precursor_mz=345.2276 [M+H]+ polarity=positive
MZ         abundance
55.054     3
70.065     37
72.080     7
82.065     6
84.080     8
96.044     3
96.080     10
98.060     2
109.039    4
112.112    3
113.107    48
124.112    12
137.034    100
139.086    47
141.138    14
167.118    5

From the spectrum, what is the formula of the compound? C19H28N4O2. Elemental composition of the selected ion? C19H29N4O2+. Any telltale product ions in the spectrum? 70.065 = pyrrolinium (proline/pyrrolidine immonium). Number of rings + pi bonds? 8. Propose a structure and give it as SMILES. C1CCCC1Oc1ccc(NC(=O)N2CCC(N3CCCC3)C2)cn1. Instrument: Orbitrap ID-X. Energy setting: 60% (normalized).
